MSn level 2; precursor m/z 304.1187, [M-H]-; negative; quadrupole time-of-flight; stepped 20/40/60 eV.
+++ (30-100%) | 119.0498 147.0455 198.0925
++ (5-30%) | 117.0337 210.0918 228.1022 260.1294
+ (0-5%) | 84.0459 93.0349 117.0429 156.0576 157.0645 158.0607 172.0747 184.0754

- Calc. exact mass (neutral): 305.1263
- Precursor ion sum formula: C16H18NO5-
- What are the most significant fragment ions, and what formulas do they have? 260.1294 C15H18NO3-, 228.1022 C14H14NO2-, 198.0925 C13H12NO-, 147.0455 C9H7O2-, 119.0498 C8H7O-
- What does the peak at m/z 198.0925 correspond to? C13H12NO-
- Molecular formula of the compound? C16H19NO5
- Notes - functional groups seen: carboxylic acid, methoxy, tertiary amine, benzene ring, morpholine, furan
- Any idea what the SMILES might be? N1(Cc2c(C(=O)O)oc3ccccc23)CCOCC1COC
- Give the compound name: 3-{[3-(methoxymethyl)morpholin-4-yl]methyl}-1-benzofuran-2-carboxylic acid
